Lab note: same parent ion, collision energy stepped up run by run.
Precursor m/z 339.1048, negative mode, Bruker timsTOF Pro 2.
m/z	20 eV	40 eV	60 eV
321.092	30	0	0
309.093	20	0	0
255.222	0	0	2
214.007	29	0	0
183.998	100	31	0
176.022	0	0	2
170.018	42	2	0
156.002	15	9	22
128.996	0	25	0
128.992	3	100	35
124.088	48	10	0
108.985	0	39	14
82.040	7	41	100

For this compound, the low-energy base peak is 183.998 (C8H4ClFNO-) and the high-energy base peak is 82.040 (C3H4N3-).
1. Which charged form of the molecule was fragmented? [M-H]-
2. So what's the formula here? C15H18ClFN4O2
3. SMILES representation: CCCn1nccc1NC(=O)NC(CO)c1ccc(Cl)c(F)c1
